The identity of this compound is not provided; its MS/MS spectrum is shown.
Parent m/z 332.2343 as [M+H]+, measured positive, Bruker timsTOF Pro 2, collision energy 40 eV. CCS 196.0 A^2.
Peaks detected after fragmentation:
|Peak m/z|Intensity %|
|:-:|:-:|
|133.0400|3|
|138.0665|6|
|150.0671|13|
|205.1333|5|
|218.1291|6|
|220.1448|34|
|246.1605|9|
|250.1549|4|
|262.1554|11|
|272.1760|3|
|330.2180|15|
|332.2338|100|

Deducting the [M+H]+ adduct from the precursor gives 332.2343 - 1.0073 = 331.2270 Da.
At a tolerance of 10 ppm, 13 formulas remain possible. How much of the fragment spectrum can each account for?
C19H29N3O2 +3.2 ppm, 100%
C9H27F2N9O2 +4.4 ppm, 40%
C14H30ClN7 +5.7 ppm, 95%
Most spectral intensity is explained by C19H29N3O2; it sits at +3.2 ppm with RDBE 7.
Identify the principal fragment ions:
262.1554 C14H20N3O2+, loss of C5H10
250.1549 C13H20N3O2+, loss of C6H10
246.1605 C14H20N3O+, loss of C5H10O
220.1448 C12H18N3O+, loss of C7H12O
218.1291 C12H16N3O+, loss of C7H14O
205.1333 C12H17N2O+, loss of C7H13NO
150.0671 C7H8N3O+, loss of C12H22O
Everything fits CC1CCCN(c2cc(C(=O)NC3CC(C)OC(C)C3)ccn2)C1, a C19H29N3O2 molecule.
